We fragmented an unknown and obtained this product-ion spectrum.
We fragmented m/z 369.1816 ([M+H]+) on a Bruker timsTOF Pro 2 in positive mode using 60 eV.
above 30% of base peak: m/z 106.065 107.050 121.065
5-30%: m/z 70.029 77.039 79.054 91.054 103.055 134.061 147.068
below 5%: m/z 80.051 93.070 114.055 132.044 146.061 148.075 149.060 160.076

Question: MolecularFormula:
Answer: C21H24N2O4
Question: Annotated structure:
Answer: Cc1c(NC(=O)CCc2ccccc2O)cccc1C(=O)N1CCOCC1
Question: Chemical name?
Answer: 3-(2-hydroxyphenyl)-N-[2-methyl-3-(morpholine-4-carbonyl)phenyl]propanamide
